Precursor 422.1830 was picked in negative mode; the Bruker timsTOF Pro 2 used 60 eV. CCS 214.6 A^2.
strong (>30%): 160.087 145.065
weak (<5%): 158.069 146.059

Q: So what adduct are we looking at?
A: [M+HCOO]-
Q: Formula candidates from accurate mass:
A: C21H23N5O2 (-1.0 ppm), C16H26F3N5S (-3.5 ppm), C14H28N5O5P (+5.3 ppm), C24H27NOS (+9.2 ppm); 58 CHNOPSFCl formulas within 10 ppm
Q: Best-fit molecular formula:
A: C21H23N5O2
Q: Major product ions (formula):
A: 160.087 C9H10N3-, 145.065 C10H9O-
Q: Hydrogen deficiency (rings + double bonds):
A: 13
Q: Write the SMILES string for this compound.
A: N(Cc1ccc(N2CCCC2=O)cc1)C(=O)c1cc2c(C)nn(C)c2nc1C
Q: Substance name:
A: 1,3,6-trimethyl-N-{[4-(2-oxopyrrolidin-1-yl)phenyl]methyl}-1H-pyrazolo[3,4-b]pyridine-5-carboxamide
